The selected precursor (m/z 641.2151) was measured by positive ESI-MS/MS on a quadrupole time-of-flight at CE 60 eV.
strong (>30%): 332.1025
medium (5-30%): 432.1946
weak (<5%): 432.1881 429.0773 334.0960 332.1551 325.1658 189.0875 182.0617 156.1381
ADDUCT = [2M+Na]+
FORMULA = C16H20ClNO3
GROUPS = amide; alcohol; benzene ring; aryl chloride
SMILES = O=C(NCC1(O)CCOCC1)C1CC1c1ccccc1Cl
